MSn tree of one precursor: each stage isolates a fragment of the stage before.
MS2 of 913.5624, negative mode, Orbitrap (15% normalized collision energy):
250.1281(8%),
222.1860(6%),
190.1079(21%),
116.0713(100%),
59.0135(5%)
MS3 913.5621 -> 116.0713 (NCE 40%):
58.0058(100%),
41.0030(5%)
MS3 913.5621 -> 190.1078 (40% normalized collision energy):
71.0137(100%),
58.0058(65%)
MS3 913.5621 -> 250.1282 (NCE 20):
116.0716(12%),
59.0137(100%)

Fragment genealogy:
C47H81N2O15- -(C42H71NO13)-> C5H10NO2-
C47H81N2O15- -(C39H65NO11)-> C8H16NO4-
{"adduct": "[M+HCOO]-", "formula": "C46H80N2O13", "class": "Carbohydrates and carbohydrate conjugates", "smiles": "CCC1OC(=O)CC(O)C(C)C(OC2OC(C)C(O)C(N(C)C)C2O)C(CCN2CC(C)CC(C)C2)CC(C)C(=O)C=CC(C)=CC1COC1OC(C)C(O)C(OC)C1OC", "name": "Tilmicosin"}
